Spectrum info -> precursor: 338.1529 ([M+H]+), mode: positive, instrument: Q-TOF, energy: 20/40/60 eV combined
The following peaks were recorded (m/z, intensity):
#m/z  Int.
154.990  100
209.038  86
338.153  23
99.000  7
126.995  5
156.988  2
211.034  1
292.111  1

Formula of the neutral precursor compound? C18H24ClNO3. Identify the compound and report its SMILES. CCOC1CCN(C(=O)c2ccc(OC3CCC3)cc2Cl)CC1. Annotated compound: 1-(2-chloro-4-cyclobutoxybenzoyl)-4-ethoxypiperidine.
